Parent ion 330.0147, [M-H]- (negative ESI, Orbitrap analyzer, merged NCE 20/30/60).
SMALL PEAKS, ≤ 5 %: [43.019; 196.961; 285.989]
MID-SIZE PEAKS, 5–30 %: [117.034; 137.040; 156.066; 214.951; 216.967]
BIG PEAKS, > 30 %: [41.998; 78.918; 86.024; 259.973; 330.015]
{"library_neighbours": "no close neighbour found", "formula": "C13H15BrFNO3", "fragments": "259.973 C9H8BrFNO2-; 78.918 Br-; 41.998 CNO-", "diagnostic_ions": "78.918 = bromide; 41.998 = cyanate", "smiles": "CC(O)(C(=O)NC1CC(O)C1)c1ccc(F)c(Br)c1"}
